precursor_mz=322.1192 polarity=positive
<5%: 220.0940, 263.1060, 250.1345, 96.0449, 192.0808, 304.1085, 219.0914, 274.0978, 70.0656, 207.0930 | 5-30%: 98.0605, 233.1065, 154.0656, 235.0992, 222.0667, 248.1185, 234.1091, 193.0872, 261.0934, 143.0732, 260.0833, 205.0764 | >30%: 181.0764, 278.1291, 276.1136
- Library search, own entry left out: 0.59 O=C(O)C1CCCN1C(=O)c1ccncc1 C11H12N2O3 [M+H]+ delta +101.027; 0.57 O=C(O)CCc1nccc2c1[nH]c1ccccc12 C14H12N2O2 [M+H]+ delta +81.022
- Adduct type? [M+H]+
- So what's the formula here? C18H15N3O3
- What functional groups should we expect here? carboxylic acid; benzene ring; pyridine; pyrimidine
- What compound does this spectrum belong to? 2-{2-[2-(isoquinolin-6-yl)ethenyl]-4-methyl-6-oxo-1,6-dihydropyrimidin-5-yl}acetic acid
- What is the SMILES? Cc1nc(C=Cc2ccc3cnccc3c2)[nH]c(=O)c1CC(=O)O
- Instrument: Bruker timsTOF Pro 2
- Energy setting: 40 eV
- Collision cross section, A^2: 188.3
